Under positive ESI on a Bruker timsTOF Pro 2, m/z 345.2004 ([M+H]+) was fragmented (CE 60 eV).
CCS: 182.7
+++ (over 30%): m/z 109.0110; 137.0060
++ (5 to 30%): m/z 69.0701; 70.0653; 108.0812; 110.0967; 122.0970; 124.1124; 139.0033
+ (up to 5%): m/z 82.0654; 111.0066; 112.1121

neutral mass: 344.1922
formula: C20H28N2OS
precursor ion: C20H29N2OS+
fragments: 137.0060 C7H5OS+; 124.1124 C8H14N+; 122.0970 C8H12N+; 110.0967 C7H12N+; 109.0110 C6H5S+; 108.0812 C7H10N+; 70.0653 C4H8N+; 69.0701 C5H9+
diagnostic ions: 70.0653 = pyrrolinium (proline/pyrrolidine immonium); 69.0701 = prenyl cation
smiles: CC(C)=CCSc1ccccc1C(=O)NCC1CCN(C2CC2)C1
